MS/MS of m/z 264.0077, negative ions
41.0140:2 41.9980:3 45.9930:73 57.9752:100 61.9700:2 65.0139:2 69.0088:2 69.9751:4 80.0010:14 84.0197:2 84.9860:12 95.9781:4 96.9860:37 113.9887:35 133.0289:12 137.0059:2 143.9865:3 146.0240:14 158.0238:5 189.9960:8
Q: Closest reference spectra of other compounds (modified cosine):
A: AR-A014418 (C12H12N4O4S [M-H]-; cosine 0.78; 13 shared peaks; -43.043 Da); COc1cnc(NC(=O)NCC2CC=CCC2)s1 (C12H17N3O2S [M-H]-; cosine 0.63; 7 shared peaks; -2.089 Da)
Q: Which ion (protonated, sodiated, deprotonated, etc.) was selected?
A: [M-H]-
Q: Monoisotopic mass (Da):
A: 265.0157
Q: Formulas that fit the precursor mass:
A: C13H4ClN5 (-2.1 ppm), C10H7N3O4S (-2.8 ppm), C10H10ClF2NOS (+3.8 ppm); 20 CHNOPSFCl formulas within 5 ppm
Q: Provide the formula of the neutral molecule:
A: C10H7N3O4S
Q: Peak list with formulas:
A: 113.9887 C3H2N2OS-, 96.9860 C3HN2S-, 45.9930 NO2-
Q: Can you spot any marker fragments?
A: 41.9980 = cyanate
Q: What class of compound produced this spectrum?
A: Benzoic acids and derivatives
Q: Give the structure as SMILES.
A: O=C(Nc1ncc([N+](=O)[O-])s1)c1ccccc1O
Q: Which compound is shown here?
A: Tizoxanide
Q: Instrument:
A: Orbitrap ID-X
Q: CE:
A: NCE 60%
